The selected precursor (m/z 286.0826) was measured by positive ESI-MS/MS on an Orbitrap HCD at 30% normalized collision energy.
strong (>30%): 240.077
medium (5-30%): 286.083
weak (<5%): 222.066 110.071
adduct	[M+H]+
formula	C14H11N3O4
precursor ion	C14H12N3O4+
fragments	240.077 C13H10N3O2+; 222.066 C13H8N3O+
neutral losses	CH2O2 (formic acid (or H2O + CO)) to 240.077
class	Organic acids and derivatives > Carboxylic acids and derivatives > Amino acids, peptides, and analogues
groups	carboxylic acid, imide, benzene ring, imidazole
smiles	O=C(O)C(Cc1cnc[nH]1)N1C(=O)c2ccccc2C1=O
name	phathalic-anhydride L-histidine
